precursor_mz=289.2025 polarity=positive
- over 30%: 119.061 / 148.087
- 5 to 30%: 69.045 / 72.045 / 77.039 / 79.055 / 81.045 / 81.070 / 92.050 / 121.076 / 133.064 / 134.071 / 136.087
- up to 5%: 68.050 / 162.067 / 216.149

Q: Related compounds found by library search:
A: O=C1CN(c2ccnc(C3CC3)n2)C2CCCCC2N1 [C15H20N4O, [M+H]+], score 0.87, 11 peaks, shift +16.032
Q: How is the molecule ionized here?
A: [M+H]+
Q: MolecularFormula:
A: C16H24N4O
Q: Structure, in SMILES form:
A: CN(C)C(=O)C1(CNc2ccnc(C3CC3)n2)CCCC1
Q: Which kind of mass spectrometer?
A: Bruker timsTOF Pro 2
Q: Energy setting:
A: 60 eV
Q: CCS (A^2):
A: 173.4
